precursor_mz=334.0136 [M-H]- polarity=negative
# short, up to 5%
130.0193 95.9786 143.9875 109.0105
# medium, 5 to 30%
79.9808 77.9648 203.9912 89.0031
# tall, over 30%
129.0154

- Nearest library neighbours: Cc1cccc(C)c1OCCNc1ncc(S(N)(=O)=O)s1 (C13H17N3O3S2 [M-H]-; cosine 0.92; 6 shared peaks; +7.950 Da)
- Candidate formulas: C11H11F2N3O3S2 (-0.3 ppm), C14H10NO7P (+4.1 ppm), C10H7F6NO5 (-5.9 ppm), C12H14ClNO6S (-6.4 ppm); 99 CHNOPSFCl formulas within 10 ppm
- Chemical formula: C11H11F2N3O3S2
- Structure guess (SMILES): NS(=O)(=O)c1cnc(NCCOc2ccc(F)c(F)c2)s1
- Instrument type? Bruker timsTOF Pro 2
- Which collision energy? 40 eV
- CCS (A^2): 172.4
